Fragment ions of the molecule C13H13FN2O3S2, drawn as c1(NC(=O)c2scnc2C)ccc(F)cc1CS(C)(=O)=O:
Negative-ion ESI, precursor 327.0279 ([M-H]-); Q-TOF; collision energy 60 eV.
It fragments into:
(63.9638 100%) [O2S-]
(70.9969 9%)
(78.9870 81%) [CH3O2S-]
(149.0291 4%)
Collision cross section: 167.6
